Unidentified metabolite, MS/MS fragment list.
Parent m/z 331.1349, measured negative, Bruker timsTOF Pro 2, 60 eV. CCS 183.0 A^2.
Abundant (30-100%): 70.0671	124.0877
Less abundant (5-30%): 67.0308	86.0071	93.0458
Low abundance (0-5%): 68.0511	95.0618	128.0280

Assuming [M-H]-, subtracting the adduct gives 331.1349 + 1.0073 = 332.1422 Da for the neutral.
Taking C15H20N6OS from the 53 candidates at 10 ppm (+0.7 ppm error, RDBE 9).
Can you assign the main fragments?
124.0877 C6H10N3-, loss of C9H9N3OS
93.0458 C5H5N2-, loss of C10H14N4OS
70.0671 C4H8N-, loss of C11H11N5OS
67.0308 C3H3N2-, loss of C12H16N4OS
Fragments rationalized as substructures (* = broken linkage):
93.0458 *Nc1cccnc1
Identified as CCc1nsc(N2CCCN(C(=O)Nc3cccnc3)CC2)n1 (molecular formula C15H20N6OS).
Some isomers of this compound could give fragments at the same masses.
